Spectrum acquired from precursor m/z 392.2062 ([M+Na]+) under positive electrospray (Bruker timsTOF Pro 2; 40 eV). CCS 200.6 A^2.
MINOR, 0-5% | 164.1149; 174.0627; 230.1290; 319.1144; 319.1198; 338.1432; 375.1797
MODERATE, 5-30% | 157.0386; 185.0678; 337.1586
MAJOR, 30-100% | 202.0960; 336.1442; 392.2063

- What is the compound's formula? C20H27N5O2
- Resolved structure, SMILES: CC(C)(C)n1nc(C2CC2)cc1C(=O)NC(C)c1ccc(NC(N)=O)cc1
